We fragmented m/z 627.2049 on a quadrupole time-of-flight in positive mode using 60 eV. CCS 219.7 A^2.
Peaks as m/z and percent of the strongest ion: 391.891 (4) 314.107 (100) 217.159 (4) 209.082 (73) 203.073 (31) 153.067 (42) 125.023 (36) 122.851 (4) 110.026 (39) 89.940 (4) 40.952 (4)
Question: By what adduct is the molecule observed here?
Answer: [2M+H]+
Question: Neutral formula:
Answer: C12H13F2N5O3
Question: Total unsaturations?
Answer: 8
Question: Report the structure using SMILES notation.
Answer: c1c(C(=O)N2CCn3c(nn(CC(F)F)c3=O)C2)noc1C
